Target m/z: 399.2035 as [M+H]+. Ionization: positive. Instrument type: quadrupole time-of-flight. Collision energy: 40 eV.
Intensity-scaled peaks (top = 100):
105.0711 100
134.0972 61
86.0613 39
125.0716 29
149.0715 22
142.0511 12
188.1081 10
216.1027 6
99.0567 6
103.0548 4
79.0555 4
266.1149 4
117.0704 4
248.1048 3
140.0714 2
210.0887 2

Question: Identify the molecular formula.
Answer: C21H26N4O4
Question: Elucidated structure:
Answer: CCc1nnc(C2CC(O)CN2C(=O)C2CC(=O)N(CCc3ccccc3)C2)o1
Question: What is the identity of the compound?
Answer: 4-[(2R,4R)-2-(5-ethyl-1,3,4-oxadiazol-2-yl)-4-hydroxypyrrolidine-1-carbonyl]-1-(2-phenylethyl)pyrrolidin-2-one
